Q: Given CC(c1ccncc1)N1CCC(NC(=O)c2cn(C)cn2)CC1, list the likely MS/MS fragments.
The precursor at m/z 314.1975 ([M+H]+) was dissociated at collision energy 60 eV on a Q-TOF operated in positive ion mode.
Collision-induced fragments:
106.0661; 100 [C7H8N+]
109.0407; 62 [C5H5N2O+]
77.0398; 12 [C6H5+]
78.0359; 10
80.0510; 10 [C5H6N+]
108.0566; 7 [C5H6N3+]
79.0552; 6 [C6H7+]
94.0658; 3 [C6H8N+]
81.0458; 3 [C4H5N2+]
84.0820; 2 [C5H10N+]
